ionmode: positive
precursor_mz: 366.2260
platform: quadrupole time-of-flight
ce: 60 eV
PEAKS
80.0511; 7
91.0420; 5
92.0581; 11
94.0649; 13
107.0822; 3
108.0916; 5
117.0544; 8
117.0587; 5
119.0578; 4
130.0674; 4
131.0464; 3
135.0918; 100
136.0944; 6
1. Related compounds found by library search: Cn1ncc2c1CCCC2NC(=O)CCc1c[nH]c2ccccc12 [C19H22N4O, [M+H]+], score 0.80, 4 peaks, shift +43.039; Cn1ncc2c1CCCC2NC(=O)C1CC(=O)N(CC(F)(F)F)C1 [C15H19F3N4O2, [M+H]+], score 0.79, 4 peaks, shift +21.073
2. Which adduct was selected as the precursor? [M+Na]+
3. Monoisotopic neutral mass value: 343.2372
4. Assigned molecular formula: C19H29N5O
5. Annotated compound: 1-tert-butyl-N-(1-methyl-4,5,6,7-tetrahydro-1H-indazol-4-yl)-5-(propan-2-yl)-1H-pyrazole-3-carboxamide
6. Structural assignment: CC(C)c1cc(C(=O)NC2CCCc3c2cnn3C)nn1C(C)(C)C
